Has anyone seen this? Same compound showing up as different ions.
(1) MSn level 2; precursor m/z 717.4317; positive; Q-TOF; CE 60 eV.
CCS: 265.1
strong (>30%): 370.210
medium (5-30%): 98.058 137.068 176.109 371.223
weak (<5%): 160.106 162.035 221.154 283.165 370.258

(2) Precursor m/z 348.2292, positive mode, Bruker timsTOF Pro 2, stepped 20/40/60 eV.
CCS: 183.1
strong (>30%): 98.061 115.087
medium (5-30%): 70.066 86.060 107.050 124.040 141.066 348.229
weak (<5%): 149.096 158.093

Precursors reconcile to 347.2212 from 717.4317 as [2M+Na]+; 347.2219 from 348.2292 as [M+H]+.
{"formula": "C19H29N3O3", "fragments": "from the [2M+Na]+ precursor, 370.210 C19H29N3NaO3+, 176.109 C11H14NO+, 137.068 C5H10N2NaO+", "smiles": "CC(C)Oc1ccc(CCC(C)NC(=O)N2CCC(C(N)=O)C2)cc1"}
